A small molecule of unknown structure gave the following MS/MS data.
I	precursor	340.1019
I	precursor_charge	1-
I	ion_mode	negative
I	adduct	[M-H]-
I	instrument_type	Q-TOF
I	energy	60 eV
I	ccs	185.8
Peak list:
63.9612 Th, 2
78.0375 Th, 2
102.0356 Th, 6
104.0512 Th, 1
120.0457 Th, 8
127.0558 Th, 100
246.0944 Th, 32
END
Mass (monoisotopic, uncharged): 341.1086
Determine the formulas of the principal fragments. 127.0558 C10H7-, 102.0356 C7H4N-
Peak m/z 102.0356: C7H4N-
Fragment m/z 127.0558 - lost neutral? C9H11NO3S
Which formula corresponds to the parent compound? C19H19NO3S
Structure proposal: O=S(=O)(CCO)c1ccc(NCc2cccc3ccccc23)cc1
